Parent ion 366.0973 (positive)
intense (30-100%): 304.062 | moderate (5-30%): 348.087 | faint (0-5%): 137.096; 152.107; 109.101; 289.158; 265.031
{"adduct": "[M+H]+", "formula": "C15H18F3NO4S", "fragments": "348.087 C15H17F3NO3S+; 304.062 C13H13F3NO2S+; 152.107 C9H14NO+; 137.096 C9H13O+", "smiles": "CC(CC(=O)O)C1CCCN(S(=O)(=O)c2ccc(F)c(F)c2F)C1", "name": "3-[1-(2,3,4-trifluorobenzenesulfonyl)piperidin-3-yl]butanoic acid", "instrument": "Orbitrap ID-X", "collision_energy": "NCE 20%"}
